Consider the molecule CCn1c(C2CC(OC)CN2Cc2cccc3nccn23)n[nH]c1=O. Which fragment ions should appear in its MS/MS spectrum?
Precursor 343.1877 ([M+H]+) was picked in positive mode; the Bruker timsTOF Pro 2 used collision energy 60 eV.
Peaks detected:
- 184.088 <9> = C11H10N3+
- 164.083 <5> = C8H10N3O+
- 158.073 <15> = C9H8N3+
- 146.073 <5> = C8H8N3+
- 144.057 <4> = C8H6N3+
- 140.083 <5> = C6H10N3O+
- 132.069 <72> = C8H8N2+
- 131.062 <77> = C8H7N2+
- 119.061 <100> = C7H7N2+
- 118.053 <8> = C7H6N2+
- 112.052 <7> = C4H6N3O+
- 104.050 <7>
- 93.046 <5>
- 78.035 <15> = C5H4N+
